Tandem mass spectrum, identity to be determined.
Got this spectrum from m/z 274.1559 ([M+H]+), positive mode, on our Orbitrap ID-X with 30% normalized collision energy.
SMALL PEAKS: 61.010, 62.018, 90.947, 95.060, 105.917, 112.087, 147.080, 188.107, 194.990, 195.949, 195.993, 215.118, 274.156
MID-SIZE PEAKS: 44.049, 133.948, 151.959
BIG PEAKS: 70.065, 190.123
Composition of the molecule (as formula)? C15H19N3O2
Structure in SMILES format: Cc1nc(CN2CCC(c3ccc(O)cc3)CC2)no1
